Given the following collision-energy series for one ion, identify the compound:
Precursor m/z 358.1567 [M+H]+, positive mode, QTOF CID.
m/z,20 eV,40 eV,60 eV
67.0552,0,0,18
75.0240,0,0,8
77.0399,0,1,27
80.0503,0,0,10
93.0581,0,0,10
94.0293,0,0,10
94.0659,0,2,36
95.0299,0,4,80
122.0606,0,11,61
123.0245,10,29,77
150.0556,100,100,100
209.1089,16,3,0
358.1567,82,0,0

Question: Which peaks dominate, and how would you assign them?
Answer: 209.1089 C11H14FN2O+; 123.0245 C7H4FO+; 122.0606 C7H8NO+; 95.0299 C6H4F+; 94.0293 C5H4NO+
Question: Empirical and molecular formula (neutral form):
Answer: C19H20FN3O3
Question: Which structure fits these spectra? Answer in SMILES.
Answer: CCc1c[nH]c(=O)c(C(=O)N2CCN(C(=O)c3ccc(F)cc3)CC2)c1
